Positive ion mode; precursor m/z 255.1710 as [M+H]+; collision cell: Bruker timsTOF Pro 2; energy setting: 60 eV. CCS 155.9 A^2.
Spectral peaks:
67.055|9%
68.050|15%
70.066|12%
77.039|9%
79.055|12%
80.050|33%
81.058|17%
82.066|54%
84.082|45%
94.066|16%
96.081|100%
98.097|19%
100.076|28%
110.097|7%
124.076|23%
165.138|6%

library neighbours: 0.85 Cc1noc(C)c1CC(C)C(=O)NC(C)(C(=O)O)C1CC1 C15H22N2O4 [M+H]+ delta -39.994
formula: C13H22N2O3
diagnostic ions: 84.082 = tetrahydropyridinium (piperidine type)
smiles: COCC(=O)N1CCCC(N2CCCCC2=O)C1
